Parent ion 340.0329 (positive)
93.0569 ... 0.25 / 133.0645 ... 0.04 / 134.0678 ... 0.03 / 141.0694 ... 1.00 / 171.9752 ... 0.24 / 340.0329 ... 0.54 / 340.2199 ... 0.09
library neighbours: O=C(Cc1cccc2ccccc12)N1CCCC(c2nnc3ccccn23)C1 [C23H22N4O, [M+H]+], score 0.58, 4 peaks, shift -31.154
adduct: [M+H]+
formula: C18H14BrNO
smiles: O=C(Cc1ccc2ccccc2c1)Nc1cccc(Br)c1
instrument: Orbitrap ID-X
collision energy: NCE 20/30/60 merged
